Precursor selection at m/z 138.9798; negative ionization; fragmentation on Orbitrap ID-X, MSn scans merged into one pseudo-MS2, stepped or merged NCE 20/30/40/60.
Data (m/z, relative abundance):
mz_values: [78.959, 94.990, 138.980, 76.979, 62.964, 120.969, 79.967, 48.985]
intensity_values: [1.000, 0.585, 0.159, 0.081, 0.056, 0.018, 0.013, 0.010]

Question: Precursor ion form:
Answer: [M-H]-
Question: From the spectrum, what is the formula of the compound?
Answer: C2H5O5P
Question: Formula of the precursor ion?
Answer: C2H4O5P-
Question: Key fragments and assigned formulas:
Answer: 94.990 CH4O3P-; 78.959 O3P-; 76.979 CH2O2P-; 62.964 O2P-
Question: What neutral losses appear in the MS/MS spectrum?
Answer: CO2 (carbon dioxide) to 94.990; C2H4O2 (acetic acid) to 78.959
Question: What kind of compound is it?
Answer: Organic phosphonic acids
Question: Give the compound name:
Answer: Phosphonoacetic acid
Question: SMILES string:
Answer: O=C(O)CP(=O)(O)O
